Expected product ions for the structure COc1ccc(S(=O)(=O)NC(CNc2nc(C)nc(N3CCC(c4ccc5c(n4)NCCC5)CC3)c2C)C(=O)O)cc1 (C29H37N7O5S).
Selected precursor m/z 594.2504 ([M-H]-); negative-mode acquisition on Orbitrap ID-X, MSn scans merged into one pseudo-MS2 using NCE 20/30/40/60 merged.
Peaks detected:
# 5-30%
92.027 106.042 107.038 107.050 137.083 155.988 186.022 337.213
# above 30% of base peak
63.962 171.012 212.038 594.248
